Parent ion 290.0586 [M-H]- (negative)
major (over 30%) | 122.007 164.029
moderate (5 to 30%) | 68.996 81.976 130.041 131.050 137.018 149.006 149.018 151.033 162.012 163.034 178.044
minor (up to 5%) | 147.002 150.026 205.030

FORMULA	C11H12F3N3OS
FRAGMENTS	164.029 C7H6N3S-, 149.018 C7H5N2S-, 137.018 C6H5N2S-
SMILES	n1cnc2scc(C)c2c1NCC(C)(O)C(F)(F)F
INSTRUMENT	Bruker timsTOF Pro 2
COLLISION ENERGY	60 eV
CCS	157.6
